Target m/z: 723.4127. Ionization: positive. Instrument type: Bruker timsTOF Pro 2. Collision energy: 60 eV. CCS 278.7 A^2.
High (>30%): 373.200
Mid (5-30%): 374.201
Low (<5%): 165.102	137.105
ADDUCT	[2M+Na]+
FORMULA	C21H26N4O
NAME	2-phenyl-2-{1-[2-(1,3,5-trimethyl-1H-pyrazol-4-yl)propanoyl]pyrrolidin-2-yl}acetonitrile
SMILES	Cc1nn(C)c(C)c1C(C)C(=O)N1CCCC1C(C#N)c1ccccc1
